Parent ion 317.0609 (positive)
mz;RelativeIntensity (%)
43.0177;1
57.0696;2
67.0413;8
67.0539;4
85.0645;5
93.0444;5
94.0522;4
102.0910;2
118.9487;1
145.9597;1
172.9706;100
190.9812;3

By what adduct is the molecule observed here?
[M+H]+
Q: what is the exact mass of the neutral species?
316.0535
Neutral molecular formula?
C11H17BrN4O2
Fingerprint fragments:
57.0696 = butyl cation
Write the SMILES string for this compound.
c1(Br)cn(C)nc1CNC(=O)NC1CCCOC1
Instrument:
Orbitrap ID-X
Energy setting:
NCE 60%
